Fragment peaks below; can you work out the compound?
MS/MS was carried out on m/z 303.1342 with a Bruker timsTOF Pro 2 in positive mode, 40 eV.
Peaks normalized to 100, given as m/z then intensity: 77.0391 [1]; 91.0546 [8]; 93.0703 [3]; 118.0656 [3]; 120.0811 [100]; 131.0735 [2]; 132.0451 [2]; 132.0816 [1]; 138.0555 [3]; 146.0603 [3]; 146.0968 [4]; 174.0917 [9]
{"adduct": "[M+H]+", "neutral_mass": "302.1267", "precursor_ion": "C16H19N2O4+", "fragments": "174.0917 C11H12NO+, 120.0811 C8H10N+, 91.0546 C7H7+", "formula": "C16H18N2O4", "rdbe": "9", "groups": "carboxylic acid; amide; lactam; benzene ring", "smiles": "Cc1ccc(N2CC(C(=O)NC3(C(=O)O)CC3)CC2=O)cc1"}
